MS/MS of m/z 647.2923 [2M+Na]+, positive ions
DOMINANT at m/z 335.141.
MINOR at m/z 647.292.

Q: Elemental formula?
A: C15H24N2O3S
Q: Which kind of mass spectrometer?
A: Bruker timsTOF Pro 2
Q: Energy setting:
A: 20/40/60 eV combined
Q: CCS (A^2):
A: 246.5
